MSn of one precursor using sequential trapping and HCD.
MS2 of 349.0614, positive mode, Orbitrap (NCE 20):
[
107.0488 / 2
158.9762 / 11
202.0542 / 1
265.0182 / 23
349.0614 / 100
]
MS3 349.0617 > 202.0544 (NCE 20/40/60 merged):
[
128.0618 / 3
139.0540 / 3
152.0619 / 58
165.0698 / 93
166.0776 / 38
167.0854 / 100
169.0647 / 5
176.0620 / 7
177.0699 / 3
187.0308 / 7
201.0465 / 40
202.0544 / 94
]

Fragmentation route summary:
C16H15Cl2N4O+ -(C3H4ClN4O)-> C13H11Cl+
1. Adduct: [M+H]+
2. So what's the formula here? C16H14Cl2N4O
3. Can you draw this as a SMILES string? Clc1ccc(COc2cccc(CNc3ncn[nH]3)c2)c(Cl)c1
